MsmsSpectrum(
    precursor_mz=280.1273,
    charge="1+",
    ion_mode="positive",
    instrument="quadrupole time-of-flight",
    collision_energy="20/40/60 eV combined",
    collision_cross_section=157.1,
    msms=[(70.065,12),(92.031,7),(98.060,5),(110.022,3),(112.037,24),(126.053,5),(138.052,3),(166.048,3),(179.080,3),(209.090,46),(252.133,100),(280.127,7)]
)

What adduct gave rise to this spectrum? [M+H]+. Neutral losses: CO (carbon monoxide) to 252.133. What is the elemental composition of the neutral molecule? C11H16F3N3O2. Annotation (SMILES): CC1C(=O)NCCN1C1CCN(CC(F)(F)F)C1=O.
